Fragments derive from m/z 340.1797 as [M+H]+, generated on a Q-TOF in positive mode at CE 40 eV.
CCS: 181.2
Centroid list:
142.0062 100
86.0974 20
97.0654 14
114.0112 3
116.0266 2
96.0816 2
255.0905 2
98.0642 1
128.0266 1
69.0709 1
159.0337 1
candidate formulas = C12H23F2N5O4 (+1.8 ppm), C17H26ClN3O2 (+3.2 ppm), C23H21N3 (-3.3 ppm), C14H30ClN3O2S (-6.8 ppm), C10H23ClFN9O (+7.7 ppm); 32 CHNOPSFCl formulas within 10 ppm
formula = C17H26ClN3O2
fragments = 142.0062 C6H5ClNO+, 114.0112 C5H5ClN+, 97.0654 C6H9O+, 86.0974 C5H12N+
smiles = Cn1cc(Cl)cc1C(=O)NCC1(N2CCCCC2)CCOCC1
name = 4-chloro-1-methyl-N-{[4-(piperidin-1-yl)oxan-4-yl]methyl}-1H-pyrrole-2-carboxamide
